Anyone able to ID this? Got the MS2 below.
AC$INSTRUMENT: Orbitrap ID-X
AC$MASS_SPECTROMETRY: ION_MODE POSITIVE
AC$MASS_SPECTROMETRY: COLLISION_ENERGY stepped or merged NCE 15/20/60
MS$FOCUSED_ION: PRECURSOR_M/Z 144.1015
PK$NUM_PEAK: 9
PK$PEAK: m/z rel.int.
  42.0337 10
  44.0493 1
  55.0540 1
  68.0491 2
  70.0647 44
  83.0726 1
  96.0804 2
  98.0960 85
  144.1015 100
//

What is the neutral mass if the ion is [M+H]+? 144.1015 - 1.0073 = 143.0942 Da.
Just C7H13NO2 matches inside 5 ppm; mass error -2.8 ppm, RDBE 2.
Can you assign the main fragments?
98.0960 C6H12N+, loss of formic acid (or H2O + CO) (CH2O2)
70.0647 C4H8N+, loss of C3H6O2 (methyl acetate or propionic acid)
42.0337 C2H4N+, loss of C5H10O2
What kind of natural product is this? Alkaloids / Ornithine alkaloids / Pyrrolidine alkaloids
Source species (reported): Erythrochiton brasiliensis
The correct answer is 1-Methylpiperidine-2-carboxylic acid, C7H13NO2, SMILES CN1CCCCC1C(=O)O.
